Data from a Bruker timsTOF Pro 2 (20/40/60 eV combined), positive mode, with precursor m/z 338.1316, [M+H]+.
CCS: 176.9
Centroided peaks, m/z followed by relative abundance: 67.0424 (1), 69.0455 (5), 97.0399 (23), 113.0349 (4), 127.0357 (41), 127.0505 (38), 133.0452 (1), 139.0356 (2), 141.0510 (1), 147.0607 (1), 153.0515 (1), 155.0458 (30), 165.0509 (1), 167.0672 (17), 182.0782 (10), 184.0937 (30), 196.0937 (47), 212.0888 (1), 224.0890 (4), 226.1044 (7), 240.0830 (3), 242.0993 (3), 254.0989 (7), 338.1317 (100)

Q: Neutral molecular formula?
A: C16H17F2N3O3
Q: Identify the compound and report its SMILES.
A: Cc1noc(COCC(=O)N2CCC(c3c(F)cccc3F)C2)n1
